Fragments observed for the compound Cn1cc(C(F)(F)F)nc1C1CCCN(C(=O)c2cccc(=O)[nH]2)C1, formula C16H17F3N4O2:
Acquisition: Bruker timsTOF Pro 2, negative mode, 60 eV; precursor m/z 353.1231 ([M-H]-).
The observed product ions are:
94.0289 100
109.0189 2
148.0253 9
161.0326 8
162.0409 2
187.0476 4
188.0554 3
216.0747 3
Ion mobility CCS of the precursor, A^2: 178.5
